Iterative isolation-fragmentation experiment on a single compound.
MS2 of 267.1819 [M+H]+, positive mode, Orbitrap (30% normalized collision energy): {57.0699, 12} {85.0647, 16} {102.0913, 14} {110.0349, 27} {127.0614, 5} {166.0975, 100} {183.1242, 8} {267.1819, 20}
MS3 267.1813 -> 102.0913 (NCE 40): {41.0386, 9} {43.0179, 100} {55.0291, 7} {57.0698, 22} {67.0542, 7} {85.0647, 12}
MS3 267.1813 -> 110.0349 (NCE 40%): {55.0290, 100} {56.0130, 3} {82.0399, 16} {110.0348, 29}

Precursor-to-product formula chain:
C13H23N4O2+ -(C8H11N3O)-> C5H12NO+
C13H23N4O2+ -(C9H19NO)-> C4H4N3O+
FORMULA: C13H22N4O2
SMILES: C(C)(C)Cn1cc(NC(=O)NC2(C)CCOC2)cn1
